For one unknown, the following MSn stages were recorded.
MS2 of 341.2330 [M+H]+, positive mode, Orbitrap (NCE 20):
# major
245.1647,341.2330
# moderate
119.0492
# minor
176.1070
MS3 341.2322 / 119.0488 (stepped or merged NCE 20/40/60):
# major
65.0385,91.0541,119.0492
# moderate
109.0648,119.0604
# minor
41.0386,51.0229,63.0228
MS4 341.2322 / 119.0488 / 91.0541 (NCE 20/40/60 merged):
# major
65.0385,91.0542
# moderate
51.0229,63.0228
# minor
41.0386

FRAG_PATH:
C20H29N4O+, minus C12H22N4 gives C8H7O+, minus CO gives C7H7+
formula: C20H28N4O
smiles: Cc1cc(C)n(CCN2CCCN(C(=O)c3ccccc3C)CC2)n1
